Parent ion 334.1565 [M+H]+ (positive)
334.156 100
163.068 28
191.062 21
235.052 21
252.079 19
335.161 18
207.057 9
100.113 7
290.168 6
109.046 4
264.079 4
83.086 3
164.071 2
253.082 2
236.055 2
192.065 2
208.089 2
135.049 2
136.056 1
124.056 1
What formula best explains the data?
C17H20FN3O3
Parent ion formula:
C17H21FN3O3+
Q: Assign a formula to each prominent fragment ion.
252.079 C11H11FN3O3+; 235.052 C11H8FN2O3+; 207.057 C10H8FN2O2+; 191.062 C10H8FN2O+; 163.068 C9H8FN2+
Give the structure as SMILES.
CC1CCCCN1C(=O)Cn1c(Cc2ccc(F)cc2)noc1=O
Instrument:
Bruker timsTOF Pro 2
CE:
20 eV
CCS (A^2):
170.4
